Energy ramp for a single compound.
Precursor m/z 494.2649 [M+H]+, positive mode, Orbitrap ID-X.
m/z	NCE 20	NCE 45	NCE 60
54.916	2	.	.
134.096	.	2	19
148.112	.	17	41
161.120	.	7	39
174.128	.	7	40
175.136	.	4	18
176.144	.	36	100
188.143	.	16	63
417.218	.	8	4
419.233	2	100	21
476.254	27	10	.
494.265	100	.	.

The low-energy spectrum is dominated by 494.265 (C28H36N3O5+), the high-energy spectrum by 176.144 (C12H18N+).
Q: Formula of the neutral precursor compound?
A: C28H35N3O5
Q: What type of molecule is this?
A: Organoheterocyclic compounds > Azaspirodecane derivatives
Q: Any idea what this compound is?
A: Paraherquamide
Q: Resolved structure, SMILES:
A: N1(C)C(=O)C23CC4C1(CN2CCC3(C)O)CC1(C(=O)Nc2c1ccc1c2OC=CC(C)(C)O1)C4(C)C
